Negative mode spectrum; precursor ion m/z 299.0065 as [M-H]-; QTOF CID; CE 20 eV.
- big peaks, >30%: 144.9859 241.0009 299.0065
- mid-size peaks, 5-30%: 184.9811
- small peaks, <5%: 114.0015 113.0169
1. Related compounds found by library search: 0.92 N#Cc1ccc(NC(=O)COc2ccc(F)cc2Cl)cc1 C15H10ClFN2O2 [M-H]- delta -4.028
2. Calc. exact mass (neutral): 300.0136
3. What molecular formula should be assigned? C12H10ClFN2O2S
4. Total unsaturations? 8
5. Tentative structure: Cc1ncsc1NC(=O)COc1ccc(F)c(Cl)c1
6. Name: 2-(3-chloro-4-fluorophenoxy)-N-(4-methyl-1,3-thiazol-5-yl)acetamide
